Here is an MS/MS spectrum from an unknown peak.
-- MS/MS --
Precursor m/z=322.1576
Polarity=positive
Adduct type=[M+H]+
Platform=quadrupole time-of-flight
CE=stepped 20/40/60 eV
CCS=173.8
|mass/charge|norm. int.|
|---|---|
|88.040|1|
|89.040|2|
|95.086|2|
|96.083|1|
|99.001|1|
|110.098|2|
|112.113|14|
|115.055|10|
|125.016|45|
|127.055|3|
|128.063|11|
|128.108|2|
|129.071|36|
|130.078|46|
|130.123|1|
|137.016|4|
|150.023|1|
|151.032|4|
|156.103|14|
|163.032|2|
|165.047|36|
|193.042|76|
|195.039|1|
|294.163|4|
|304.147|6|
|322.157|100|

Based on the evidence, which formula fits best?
C18H24ClNO2
Assigned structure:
CC(O)C1CCN(C(=O)C2(Cc3cccc(Cl)c3)CC2)CC1
